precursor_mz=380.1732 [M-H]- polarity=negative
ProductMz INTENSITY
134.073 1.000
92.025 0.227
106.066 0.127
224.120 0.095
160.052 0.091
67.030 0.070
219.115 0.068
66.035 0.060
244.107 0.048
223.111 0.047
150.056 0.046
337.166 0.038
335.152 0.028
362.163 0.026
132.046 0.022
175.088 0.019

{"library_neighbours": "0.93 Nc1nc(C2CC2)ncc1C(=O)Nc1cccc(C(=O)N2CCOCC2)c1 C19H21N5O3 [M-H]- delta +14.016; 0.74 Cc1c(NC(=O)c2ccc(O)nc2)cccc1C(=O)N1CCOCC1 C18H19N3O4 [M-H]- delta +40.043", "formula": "C20H23N5O3", "fragments": "224.120 C14H14N3-, 160.052 C8H6N3O-, 134.073 C7H8N3-, 106.066 C7H8N-, 92.025 C4H2N3-", "rdbe": "12", "smiles": "Cc1ccc(NC(=O)c2cnc(C3CC3)nc2N)cc1C(=O)N1CCOCC1", "instrument": "Bruker timsTOF Pro 2", "collision_energy": "60 eV", "ccs": "199.8"}
